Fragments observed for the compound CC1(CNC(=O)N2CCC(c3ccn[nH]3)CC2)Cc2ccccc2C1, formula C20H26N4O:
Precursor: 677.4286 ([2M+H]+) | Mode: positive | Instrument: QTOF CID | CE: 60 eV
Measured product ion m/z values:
- Major (30-100%): 152.1204 178.0973 [C9H12N3O+]
- Moderate (5-30%): 135.0905 [C8H11N2+]
- Minor (0-5%): 137.0728 [C7H9N2O+]
Ion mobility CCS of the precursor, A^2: 255.1
